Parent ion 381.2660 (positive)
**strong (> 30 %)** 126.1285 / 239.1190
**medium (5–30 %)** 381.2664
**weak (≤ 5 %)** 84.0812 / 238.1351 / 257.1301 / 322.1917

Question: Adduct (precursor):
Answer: [M+H]+
Question: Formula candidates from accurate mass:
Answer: C20H41FOS2 (+1.2 ppm), C23H32N4O (+2.9 ppm), C19H37FO6 (+3.4 ppm); 27 CHNOPSFCl formulas within 10 ppm
Question: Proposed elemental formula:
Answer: C23H32N4O
Question: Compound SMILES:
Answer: C(C)(C)N1CCC(NC(=O)c2nc(-c3ccccc3)n3c2CCCCC3)CC1
Question: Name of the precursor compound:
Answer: 3-phenyl-N-[1-(propan-2-yl)piperidin-4-yl]-5H,6H,7H,8H,9H-imidazo[1,5-a]azepine-1-carboxamide
Question: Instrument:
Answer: Bruker timsTOF Pro 2
Question: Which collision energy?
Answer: 40 eV
Question: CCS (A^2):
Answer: 202.8
